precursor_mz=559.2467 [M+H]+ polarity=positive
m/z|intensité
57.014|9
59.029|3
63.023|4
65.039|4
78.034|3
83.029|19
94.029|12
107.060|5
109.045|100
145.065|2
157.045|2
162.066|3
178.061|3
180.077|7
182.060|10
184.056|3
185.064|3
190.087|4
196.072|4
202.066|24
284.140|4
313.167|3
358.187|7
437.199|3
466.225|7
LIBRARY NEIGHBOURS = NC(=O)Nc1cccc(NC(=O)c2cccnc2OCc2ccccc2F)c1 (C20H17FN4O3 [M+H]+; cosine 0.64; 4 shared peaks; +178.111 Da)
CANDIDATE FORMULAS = C30H31FN6O4 (+0.6 ppm), C27H35ClF4N4O2 (+1.7 ppm), C29H42Cl2F2N2S (-3.5 ppm), C16H38Cl2F2N10O5 (+4.0 ppm), C30H42ClF3S2 (+4.6 ppm); 231 CHNOPSFCl formulas within 5 ppm
FORMULA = C30H31FN6O4
FRAGMENTS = 180.077 C8H10N3O2+, 109.045 C7H6F+, 94.029 C5H4NO+
DIAGNOSTIC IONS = 109.045 = fluorobenzyl
SMILES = COc1c(C)cc(NC(=O)c2nn(Cc3ccc(F)cc3)c3c2CN(C(=O)c2ccc[nH]2)CC3(C)C(N)=O)cc1C
INSTRUMENT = Orbitrap ID-X, MSn scans merged into one pseudo-MS2
COLLISION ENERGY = merged NCE 20/30/40/60
